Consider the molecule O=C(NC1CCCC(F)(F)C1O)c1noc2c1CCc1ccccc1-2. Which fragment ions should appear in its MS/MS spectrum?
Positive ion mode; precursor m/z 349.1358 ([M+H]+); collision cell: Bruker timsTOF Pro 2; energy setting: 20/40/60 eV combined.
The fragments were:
349.136;1.00 (C18H19F2N2O3+)
331.126;0.14 (C18H17F2N2O2+)
198.056;0.47
197.072;0.10 (C9H10FN2O2+)
172.077;0.13
170.061;0.32
145.066;0.09 (C7H10FO2+)
143.050;0.16 (C7H8FO2+)
142.066;0.11 (C7H9FNO+)
127.055;0.15
115.055;0.40 (C6H8FO+)
CCS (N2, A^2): 180.1
